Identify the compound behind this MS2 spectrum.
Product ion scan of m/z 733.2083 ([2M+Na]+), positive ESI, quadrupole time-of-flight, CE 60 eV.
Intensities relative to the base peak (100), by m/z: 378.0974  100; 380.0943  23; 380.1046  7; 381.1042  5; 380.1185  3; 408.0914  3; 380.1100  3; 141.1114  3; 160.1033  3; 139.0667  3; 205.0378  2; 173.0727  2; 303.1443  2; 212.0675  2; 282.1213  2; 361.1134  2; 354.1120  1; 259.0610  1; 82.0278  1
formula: C19H18ClN3O2
groups: amide; benzene ring; aryl chloride
smiles: Cc1cc(Cl)ccc1NC(=O)CCCc1nc(-c2ccccc2)no1
